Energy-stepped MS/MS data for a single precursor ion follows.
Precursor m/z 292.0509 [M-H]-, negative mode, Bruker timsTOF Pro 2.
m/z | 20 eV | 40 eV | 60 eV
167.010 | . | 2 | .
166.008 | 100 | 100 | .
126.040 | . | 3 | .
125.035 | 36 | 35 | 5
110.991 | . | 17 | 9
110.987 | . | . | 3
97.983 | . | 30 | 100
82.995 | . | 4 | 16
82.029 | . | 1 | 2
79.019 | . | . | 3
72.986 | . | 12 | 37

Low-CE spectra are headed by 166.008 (C6H4N3OS-); high-CE spectra are headed by 97.983 (C2N3S-).
Fragment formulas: 166.008 C6H4N3OS-; 125.035 C5H5N2O2-; 97.983 C2N3S-
Neutral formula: C11H11N5O3S
Can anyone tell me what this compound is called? 1-({[5-(furan-2-yl)-1,3,4-thiadiazol-2-yl]carbamoyl}amino)cyclopropane-1-carboxamide
Propose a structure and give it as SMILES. NC(=O)C1(NC(=O)Nc2nnc(-c3ccco3)s2)CC1
